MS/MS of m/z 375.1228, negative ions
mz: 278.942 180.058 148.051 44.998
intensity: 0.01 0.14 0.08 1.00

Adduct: [M+HCOO]-
Formula: C17H19ClN4O
Smiles: CC1(C)CN(C(=O)C2CCc3nncn3C2)c2cccc(Cl)c21
Instrument: Orbitrap ID-X
Collision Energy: NCE 20
